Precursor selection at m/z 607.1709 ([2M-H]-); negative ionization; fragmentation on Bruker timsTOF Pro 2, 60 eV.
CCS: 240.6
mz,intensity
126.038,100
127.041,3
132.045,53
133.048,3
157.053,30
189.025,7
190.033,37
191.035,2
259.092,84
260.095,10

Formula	C15H16N2O3S
Fragments	259.092 C14H15N2OS-; 132.045 C8H6NO-; 126.038 C6H8NS-
Smiles	N(C(=O)c1cnc(C(C)C)s1)c1cccc(CC(=O)O)c1
